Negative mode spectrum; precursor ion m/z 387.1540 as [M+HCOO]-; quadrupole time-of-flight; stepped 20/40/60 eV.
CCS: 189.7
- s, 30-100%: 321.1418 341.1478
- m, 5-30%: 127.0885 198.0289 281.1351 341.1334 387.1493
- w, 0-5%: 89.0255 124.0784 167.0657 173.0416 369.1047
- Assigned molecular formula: C17H21F3N2O2
- Elemental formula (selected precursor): C18H22F3N2O4-
- Fragmentation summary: 341.1478 C17H20F3N2O2-; 321.1418 C17H19F2N2O2-; 127.0885 C6H11N2O-
- Structure, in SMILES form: CC(CC(=O)N1CCC(C(N)=O)CC1)c1ccc(C(F)(F)F)cc1
